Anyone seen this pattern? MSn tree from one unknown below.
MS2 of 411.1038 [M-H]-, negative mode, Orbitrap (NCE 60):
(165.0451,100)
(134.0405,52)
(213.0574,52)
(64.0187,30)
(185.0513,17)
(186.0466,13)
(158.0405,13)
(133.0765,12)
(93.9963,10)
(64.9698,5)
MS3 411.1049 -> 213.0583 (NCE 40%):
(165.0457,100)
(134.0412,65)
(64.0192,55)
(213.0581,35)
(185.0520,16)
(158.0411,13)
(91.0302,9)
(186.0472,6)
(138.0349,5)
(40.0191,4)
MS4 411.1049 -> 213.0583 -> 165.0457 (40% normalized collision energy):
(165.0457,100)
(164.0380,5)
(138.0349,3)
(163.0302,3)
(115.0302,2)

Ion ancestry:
C19H16FN6O2S- -(C8H10N2O2S)-> C11H6FN4- -(FHN2)-> C11H5N2-
{"formula": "C19H17FN6O2S", "smiles": "CNS(=O)(=O)c1ccc(CNc2ccc3nnc(-c4ccccc4F)n3n2)cc1"}
